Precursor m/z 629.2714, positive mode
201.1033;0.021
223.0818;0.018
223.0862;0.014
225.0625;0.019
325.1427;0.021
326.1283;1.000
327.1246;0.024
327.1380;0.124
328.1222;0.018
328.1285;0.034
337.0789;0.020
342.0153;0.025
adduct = [2M+Na]+
neutral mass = 303.1405
formula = C16H21N3OS
smiles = Cc1cccc2[nH]cc(CCNC(=O)N3CCSCC3)c12
instrument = Bruker timsTOF Pro 2
collision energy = 40 eV
ccs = 235.4
